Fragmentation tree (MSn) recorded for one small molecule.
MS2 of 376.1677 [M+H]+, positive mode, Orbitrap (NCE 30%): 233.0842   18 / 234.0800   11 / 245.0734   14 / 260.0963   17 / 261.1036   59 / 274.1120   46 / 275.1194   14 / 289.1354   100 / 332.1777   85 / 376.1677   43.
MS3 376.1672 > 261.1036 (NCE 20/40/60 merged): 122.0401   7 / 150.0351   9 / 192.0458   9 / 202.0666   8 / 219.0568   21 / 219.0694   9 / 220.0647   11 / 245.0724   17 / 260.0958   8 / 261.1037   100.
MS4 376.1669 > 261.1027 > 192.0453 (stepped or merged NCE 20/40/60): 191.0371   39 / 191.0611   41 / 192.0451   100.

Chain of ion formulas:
C19H23FN3O4+ -(C5H9NO2)-> C14H14FN2O2+
From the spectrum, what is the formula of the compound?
C19H22FN3O4
Compound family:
Organoheterocyclic compounds > Quinolines and derivatives > Quinoline carboxylic acids
Chemical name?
Gatifloxacin
Putative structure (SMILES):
COc1c(N2CCNC(C)C2)c(F)cc2c(=O)c(C(=O)O)cn(C3CC3)c12
